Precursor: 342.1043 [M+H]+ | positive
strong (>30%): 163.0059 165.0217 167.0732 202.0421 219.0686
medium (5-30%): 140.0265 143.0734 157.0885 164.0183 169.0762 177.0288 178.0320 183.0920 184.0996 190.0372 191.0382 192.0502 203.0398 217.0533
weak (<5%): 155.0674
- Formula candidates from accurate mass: C15H20ClN3O2S (+1.6 ppm), C13H25ClNO3PS (-3.2 ppm), C11H18F3N5S2 (+4.3 ppm); 80 CHNOPSFCl formulas within 10 ppm
- Molecular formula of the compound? C15H20ClN3O2S
- Fragment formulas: 219.0686 C12H12ClN2+, 202.0421 C12H9ClN+, 167.0732 C12H9N+, 165.0217 C8H6ClN2+, 163.0059 C8H4ClN2+
- Annotated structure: c1cc(Cl)c(N2CCC(N(CC)S(C)(=O)=O)CC2)c(C#N)c1
- What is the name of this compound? N-[1-(2-chloro-6-cyanophenyl)piperidin-4-yl]-N-ethylmethanesulfonamide
- Instrument: Bruker timsTOF Pro 2
- Collision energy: 40 eV
- Collision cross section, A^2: 170.9
